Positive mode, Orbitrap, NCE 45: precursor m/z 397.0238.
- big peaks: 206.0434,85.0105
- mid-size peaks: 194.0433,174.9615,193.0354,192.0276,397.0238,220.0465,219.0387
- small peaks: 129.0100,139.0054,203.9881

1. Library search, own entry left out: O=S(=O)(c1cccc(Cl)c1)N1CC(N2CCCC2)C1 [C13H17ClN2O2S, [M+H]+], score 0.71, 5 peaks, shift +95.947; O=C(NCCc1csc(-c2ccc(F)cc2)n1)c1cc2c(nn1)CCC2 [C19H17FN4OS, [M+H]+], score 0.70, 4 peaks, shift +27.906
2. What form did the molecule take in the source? [M+H]+
3. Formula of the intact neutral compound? C17H14ClFN2O2S2
4. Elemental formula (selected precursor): C17H15ClFN2O2S2+
5. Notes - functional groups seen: sulfonamide, benzene ring, thiazole, aryl fluoride, aryl chloride
6. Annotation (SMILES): O=S(=O)(NCCc1csc(-c2ccc(F)cc2)n1)c1cccc(Cl)c1
